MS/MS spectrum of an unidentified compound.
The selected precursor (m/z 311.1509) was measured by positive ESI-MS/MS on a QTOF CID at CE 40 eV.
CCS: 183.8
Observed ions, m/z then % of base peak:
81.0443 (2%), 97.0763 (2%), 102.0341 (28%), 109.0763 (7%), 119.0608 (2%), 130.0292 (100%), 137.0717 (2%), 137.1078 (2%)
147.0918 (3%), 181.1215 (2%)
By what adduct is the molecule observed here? [M+H]+. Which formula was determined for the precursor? C17H19N4O2+. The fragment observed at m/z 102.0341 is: C7H4N+. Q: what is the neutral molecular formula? C17H18N4O2. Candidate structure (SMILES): CCn1cc(C2OCCC2NC(=O)c2cccc(C#N)c2)cn1. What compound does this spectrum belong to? 3-cyano-N-[(2R,3S)-2-(1-ethyl-1H-pyrazol-4-yl)oxolan-3-yl]benzamide.
